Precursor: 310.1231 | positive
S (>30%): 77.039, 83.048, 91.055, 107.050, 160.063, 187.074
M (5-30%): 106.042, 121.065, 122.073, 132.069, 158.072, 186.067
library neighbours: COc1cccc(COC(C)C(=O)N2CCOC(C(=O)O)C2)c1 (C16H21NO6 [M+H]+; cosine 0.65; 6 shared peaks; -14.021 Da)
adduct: [M+H]+
candidate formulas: C14H16F5NO (+2.0 ppm), C14H19N3O3S (+3.6 ppm), C13H21ClFNO4 (+4.9 ppm), C13H18F3NO4 (-9.6 ppm); 39 CHNOPSFCl formulas within 10 ppm
formula: C14H19N3O3S
diagnostic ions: 77.039 = phenyl
groups: methoxy; sulfonamide; benzene ring; pyrazole
smiles: COc1ccc(S(=O)(=O)Nc2ccnn2C(C)C)cc1C
instrument: Bruker timsTOF Pro 2
collision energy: 60 eV
ccs: 174.5
